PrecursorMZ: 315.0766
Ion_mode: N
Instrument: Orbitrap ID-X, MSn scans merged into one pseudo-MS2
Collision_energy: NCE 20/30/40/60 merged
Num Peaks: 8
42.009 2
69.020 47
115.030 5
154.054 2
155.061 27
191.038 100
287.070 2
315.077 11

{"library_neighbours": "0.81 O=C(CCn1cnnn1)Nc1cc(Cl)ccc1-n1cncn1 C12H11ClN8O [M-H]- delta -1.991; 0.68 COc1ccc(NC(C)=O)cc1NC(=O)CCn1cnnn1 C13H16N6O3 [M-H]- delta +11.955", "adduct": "[M-H]-", "formula": "C14H13ClN6O", "fragments": "191.038 C10H8ClN2-; 155.061 C10H7N2-; 69.020 CHN4-", "smiles": "O=C(CCn1cnnn1)Nc1cc(-n2cccc2)ccc1Cl"}
